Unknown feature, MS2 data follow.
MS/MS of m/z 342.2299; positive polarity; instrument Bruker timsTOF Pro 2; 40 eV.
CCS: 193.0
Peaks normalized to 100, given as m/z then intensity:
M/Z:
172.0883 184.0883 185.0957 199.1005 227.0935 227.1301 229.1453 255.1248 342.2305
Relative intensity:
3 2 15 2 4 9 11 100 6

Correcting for [M+H]+, the parent compound comes out at 342.2299 - 1.0073 = 341.2226 Da.
Mass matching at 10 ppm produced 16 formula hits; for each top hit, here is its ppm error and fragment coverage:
C17H32N3O2P -1.7 ppm, 86%
C18H32ClN3O -2.2 ppm, 86%
C19H27N5O +3.1 ppm, 100%
C11H31N7O3S +5.0 ppm, 95%
C18H31NO5 +7.0 ppm, 84%
Fragments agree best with C19H27N5O, which has 9 rings plus double bonds and a +3.1 ppm error.
The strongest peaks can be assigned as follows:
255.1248 C14H15N4O+, loss of C5H13N
229.1453 C13H17N4+, loss of C6H11NO
227.1301 C13H15N4+, loss of C6H13NO
227.0935 C12H11N4O+, loss of C7H17N
Substructure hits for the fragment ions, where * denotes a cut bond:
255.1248 *C(=O)N1CCC(c2cc(-c3ccncc3)[nH]n2)CC1
229.1453 *N1CCC(c2cc(-c3ccncc3)[nH]n2)CC1
227.1301 *N1CCC(c2cc(-c3ccncc3)[nH]n2)CC1
Output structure CCN(C(=O)N1CCC(c2cc(-c3ccncc3)[nH]n2)CC1)C(C)C, formula C19H27N5O.
